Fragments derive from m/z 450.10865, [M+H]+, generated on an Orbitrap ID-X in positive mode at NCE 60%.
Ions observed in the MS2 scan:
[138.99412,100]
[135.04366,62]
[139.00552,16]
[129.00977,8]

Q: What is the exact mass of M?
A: 449.1030
Q: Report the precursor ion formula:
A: C25H21ClNO5+
Q: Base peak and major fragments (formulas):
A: 139.00552 C9HNO+, 138.99412 C7H4ClO+, 135.04366 C8H7O2+
Q: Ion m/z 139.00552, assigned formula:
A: C9HNO+
Q: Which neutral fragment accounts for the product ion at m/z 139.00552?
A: C16H20ClO4
Q: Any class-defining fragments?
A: 135.04366 = methylenedioxybenzyl or methoxybenzoyl
Q: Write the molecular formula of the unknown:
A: C25H20ClNO5
Q: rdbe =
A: 16
Q: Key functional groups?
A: lactam; ketone; alcohol; benzene ring; aryl chloride
Q: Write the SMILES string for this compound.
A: CC(C(=O)c1ccc(Cl)cc1)C1(O)C(=O)N(Cc2ccc3c(c2)OCO3)c2ccccc21
Q: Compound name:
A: 1-(1,3-benzodioxol-5-ylmethyl)-3-[2-(4-chlorophenyl)-1-methyl-2-oxoethyl]-3-hydroxy-1,3-dihydro-2H-indol-2-one
